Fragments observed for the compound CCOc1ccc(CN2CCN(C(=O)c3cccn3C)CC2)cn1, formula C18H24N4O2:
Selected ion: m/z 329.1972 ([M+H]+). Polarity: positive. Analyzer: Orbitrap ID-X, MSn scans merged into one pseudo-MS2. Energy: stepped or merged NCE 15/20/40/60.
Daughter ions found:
[53.0385,45]
[70.0649,3]
[80.0493,44]
[94.0650,17]
[108.0441,100]
[113.0707,8]
[136.0755,79]
[189.1021,20]
[215.0815,12]
[217.1337,18]
[243.1129,20]
[329.1970,13]
